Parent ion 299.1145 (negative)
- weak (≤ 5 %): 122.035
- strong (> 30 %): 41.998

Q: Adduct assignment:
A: [M-H]-
Q: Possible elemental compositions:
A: C15H24O2S2 (0.0 ppm), C15H16N4O3 (-1.5 ppm), C12H22F2O4S (+3.6 ppm), C10H19F3N4OS (-4.6 ppm); 19 CHNOPSFCl formulas within 5 ppm
Q: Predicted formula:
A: C15H16N4O3
Q: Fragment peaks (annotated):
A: 41.998 CNO-
Q: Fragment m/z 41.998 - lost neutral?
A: C14H15N3O2
Q: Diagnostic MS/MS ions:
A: 41.998 = cyanate
Q: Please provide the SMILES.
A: COc1cccc(C(=O)NCCNC(=O)c2cnccn2)c1
Q: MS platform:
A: Orbitrap ID-X
Q: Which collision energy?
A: NCE 60%
